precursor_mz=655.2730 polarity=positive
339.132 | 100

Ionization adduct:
[2M+Na]+
What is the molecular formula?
C17H20N2O4
Ion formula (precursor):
C34H40N4NaO8+
Main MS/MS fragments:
339.132 C17H20N2NaO4+
MS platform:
Bruker timsTOF Pro 2
Which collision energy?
20/40/60 eV combined
Collision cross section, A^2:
243.8
